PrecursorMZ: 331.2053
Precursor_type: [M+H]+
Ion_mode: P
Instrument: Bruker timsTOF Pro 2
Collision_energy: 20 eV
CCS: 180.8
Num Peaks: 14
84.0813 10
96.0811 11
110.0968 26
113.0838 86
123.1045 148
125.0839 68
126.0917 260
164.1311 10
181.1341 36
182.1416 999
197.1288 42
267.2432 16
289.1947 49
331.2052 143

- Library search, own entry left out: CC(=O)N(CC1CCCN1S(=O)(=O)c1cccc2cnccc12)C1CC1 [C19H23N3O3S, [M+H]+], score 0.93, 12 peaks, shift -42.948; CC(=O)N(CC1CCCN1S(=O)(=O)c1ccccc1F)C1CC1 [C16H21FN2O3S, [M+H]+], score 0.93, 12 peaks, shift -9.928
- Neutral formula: C16H30N2O3S
- Which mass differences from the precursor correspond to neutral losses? C2H2O (ketene) to 289.1947
- What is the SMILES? CC(=O)N(CC1CCCN1S(=O)(=O)CCC(C)(C)C)C1CC1
